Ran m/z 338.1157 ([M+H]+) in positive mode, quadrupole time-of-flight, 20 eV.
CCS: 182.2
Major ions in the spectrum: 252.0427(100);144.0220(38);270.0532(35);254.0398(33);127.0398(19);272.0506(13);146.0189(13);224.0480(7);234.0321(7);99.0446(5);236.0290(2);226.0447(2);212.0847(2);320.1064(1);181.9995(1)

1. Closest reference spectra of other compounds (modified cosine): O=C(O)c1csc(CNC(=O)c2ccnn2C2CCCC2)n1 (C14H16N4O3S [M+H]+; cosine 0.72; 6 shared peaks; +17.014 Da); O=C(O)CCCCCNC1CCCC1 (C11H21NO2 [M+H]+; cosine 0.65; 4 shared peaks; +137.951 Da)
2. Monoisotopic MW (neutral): 337.1081
3. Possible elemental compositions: C17H20ClNO4 (+1.0 ppm), C23H15NO2 (-5.5 ppm), C16H17F2N3OS (+7.1 ppm); 68 CHNOPSFCl formulas within 10 ppm
4. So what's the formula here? C17H20ClNO4
5. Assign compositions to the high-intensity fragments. 270.0532 C12H13ClNO4+, 252.0427 C12H11ClNO3+, 234.0321 C12H9ClNO2+, 224.0480 C11H11ClNO2+, 144.0220 C6H7ClNO+, 127.0398 C6H7O3+, 99.0446 C5H7O2+
6. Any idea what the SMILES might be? O=C(O)C1CC(C(=O)Nc2cc(Cl)ccc2OC2CCCC2)C1
